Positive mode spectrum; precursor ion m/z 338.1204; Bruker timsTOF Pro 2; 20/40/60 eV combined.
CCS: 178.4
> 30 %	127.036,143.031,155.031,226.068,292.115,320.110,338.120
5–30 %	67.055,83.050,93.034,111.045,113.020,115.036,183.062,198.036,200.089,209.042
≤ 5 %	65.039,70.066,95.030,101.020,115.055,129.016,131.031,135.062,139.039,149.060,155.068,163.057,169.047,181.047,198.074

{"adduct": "[M+H]+", "neutral_mass": "337.1126", "candidate_formulas": "C17H17F2NO4 (+1.7 ppm), C14H24ClNO4S (+4.9 ppm), C8H22F2N5O3PS (-5.3 ppm), C11H20ClN5O5 (-6.4 ppm); 63 CHNOPSFCl formulas within 10 ppm", "formula": "C17H17F2NO4", "precursor_ion": "C17H18F2NO4+", "neutral_losses": "H2O (water) to 320.110", "smiles": "O=C(O)C1(C(=O)N2CCC(Oc3cc(F)cc(F)c3)C2)CC=CC1"}
